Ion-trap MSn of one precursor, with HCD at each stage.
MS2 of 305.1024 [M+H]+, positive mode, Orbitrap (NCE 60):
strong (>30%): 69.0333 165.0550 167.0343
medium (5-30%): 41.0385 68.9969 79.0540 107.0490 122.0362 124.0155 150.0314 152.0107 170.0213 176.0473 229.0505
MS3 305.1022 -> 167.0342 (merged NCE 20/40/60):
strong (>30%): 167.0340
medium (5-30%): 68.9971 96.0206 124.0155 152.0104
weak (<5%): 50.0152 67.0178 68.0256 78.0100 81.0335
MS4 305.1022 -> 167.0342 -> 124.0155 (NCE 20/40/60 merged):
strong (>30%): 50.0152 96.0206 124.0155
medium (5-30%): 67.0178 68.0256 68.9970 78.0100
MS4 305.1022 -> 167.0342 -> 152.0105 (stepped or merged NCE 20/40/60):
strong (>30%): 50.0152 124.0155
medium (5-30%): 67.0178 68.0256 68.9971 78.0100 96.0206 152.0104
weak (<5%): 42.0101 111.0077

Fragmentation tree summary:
C16H17O6+ -(C8H10O2)-> C8H7O4+ -(C2H3O)-> C6H4O3+
C16H17O6+ -(C8H10O2)-> C8H7O4+ -(CH3)-> C7H4O4+
FORMULA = C16H16O6
CLASS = Benzofurans
SMILES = COC1=CC(=O)CC(C)C12Oc1cc(OC)cc(O)c1C2=O
NAME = 4-Hydroxy-2',6-dimethoxy-6'-methyl-3H,4'H-spiro[1-benzofuran-2,1'-cyclohex[2]ene]-3,4'-dione
